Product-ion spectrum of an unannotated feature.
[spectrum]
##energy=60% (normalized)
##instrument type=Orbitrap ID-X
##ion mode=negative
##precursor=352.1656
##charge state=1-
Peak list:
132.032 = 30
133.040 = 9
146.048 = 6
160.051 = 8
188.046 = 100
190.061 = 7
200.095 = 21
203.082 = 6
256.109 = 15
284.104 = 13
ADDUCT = [M-H]-
PRECURSOR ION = C20H22N3O3-
FRAGMENTS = 284.104 C15H14N3O3-; 256.109 C14H14N3O2-; 200.095 C12H12N2O-; 188.046 C9H6N3O2-; 132.032 C7H4N2O-
FORMULA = C20H23N3O3
SMILES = Cc1ccoc1CN(C)C(=O)c1ccc2c(c1)[nH]c(=O)n2C1CCCC1
